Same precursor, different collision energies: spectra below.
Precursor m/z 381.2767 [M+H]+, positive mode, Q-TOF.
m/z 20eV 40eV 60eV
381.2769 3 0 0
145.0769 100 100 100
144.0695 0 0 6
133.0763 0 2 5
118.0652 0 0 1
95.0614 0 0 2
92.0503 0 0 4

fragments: 145.0769 C9H9N2+
formula: C22H32N6
smiles: c1c(C2C(CN(C)Cc3cnc4c(C)cccn34)CCCN2CC)cnn1C
